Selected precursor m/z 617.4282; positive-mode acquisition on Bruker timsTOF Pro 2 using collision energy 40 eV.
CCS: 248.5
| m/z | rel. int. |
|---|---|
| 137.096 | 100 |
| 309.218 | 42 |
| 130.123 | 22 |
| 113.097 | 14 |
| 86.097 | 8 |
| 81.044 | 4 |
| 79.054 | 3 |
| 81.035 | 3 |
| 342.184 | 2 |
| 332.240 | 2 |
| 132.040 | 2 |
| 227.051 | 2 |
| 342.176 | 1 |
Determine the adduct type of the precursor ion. [2M+H]+
Neutral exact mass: 308.2100
Composition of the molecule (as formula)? C17H28N2O3
Name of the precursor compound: 3-[1-(furan-2-yl)-2,2-dimethylpropyl]-1-[1-(oxan-4-yl)ethyl]urea
Deduced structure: CC(NC(=O)NC(c1ccco1)C(C)(C)C)C1CCOCC1
